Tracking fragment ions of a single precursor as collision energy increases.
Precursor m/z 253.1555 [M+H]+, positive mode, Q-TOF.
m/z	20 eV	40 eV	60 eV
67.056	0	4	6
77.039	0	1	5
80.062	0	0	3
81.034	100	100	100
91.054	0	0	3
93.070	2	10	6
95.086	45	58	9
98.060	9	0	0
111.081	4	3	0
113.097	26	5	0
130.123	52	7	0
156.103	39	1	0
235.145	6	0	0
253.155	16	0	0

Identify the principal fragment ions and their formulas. 156.103 C8H14NO2+, 130.123 C7H16NO+, 113.097 C7H13O+, 95.086 C7H11+, 81.034 C5H5O+
What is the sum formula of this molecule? C13H20N2O3
Which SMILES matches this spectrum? CC1CC(CNC(=O)NCc2ccco2)CCO1
